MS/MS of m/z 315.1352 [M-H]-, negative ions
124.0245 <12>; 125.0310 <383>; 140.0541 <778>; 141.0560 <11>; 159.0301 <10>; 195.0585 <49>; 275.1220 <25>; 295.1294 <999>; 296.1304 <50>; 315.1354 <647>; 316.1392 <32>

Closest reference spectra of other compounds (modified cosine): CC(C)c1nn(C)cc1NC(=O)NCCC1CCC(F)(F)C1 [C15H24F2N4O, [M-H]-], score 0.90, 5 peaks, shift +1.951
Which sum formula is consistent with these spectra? C15H22F2N2OS
Top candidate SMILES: CC(C)(C)c1csc(CNC(=O)C2CCC(F)(F)CC2)n1
Instrument: Bruker timsTOF Pro 2
Energy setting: stepped 20/40/60 eV
Collision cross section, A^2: 181.1
